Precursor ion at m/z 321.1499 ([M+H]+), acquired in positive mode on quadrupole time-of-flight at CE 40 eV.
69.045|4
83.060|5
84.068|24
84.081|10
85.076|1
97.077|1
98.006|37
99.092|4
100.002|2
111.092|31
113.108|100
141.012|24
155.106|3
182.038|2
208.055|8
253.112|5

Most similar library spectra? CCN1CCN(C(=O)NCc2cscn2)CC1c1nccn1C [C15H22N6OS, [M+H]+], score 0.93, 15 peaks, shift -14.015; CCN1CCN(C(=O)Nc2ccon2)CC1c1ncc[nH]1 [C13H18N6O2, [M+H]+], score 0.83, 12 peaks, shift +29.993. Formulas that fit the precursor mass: C14H20N6OS (+2.2 ppm), C15H22F2O5 (-2.8 ppm), C11H18F2N6O3 (+5.6 ppm); 42 CHNOPSFCl formulas within 10 ppm. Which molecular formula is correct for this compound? C14H20N6OS. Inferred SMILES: CCN1CCN(C(=O)NCc2cscn2)CC1c1ncc[nH]1. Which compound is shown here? 4-ethyl-3-(1H-imidazol-2-yl)-N-[(1,3-thiazol-4-yl)methyl]piperazine-1-carboxamide.
